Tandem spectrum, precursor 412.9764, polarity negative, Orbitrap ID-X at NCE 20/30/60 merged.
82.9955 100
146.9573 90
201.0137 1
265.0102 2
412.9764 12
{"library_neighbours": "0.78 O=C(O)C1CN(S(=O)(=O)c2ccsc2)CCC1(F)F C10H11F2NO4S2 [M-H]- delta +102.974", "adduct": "[M-H]-", "formula": "C15H14N2O4S4", "fragments": "146.9573 C4H3O2S2-, 82.9955 C4H3S-", "smiles": "c1cc(C)c(NS(=O)(=O)c2cccs2)c(NS(=O)(=O)c2cccs2)c1"}
